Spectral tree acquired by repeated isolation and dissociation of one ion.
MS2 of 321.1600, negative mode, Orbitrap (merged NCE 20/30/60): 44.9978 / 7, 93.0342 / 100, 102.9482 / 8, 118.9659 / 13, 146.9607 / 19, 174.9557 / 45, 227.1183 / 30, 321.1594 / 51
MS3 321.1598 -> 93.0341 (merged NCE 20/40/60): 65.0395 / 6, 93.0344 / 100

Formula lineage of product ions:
C20H21N2O2- -(C14H16N2O)-> C6H5O-
Precursor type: [M-H]-. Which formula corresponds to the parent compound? C20H22N2O2. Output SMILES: Cc1ccc2[nH]c(CNCCCOc3ccccc3)cc(=O)c2c1.
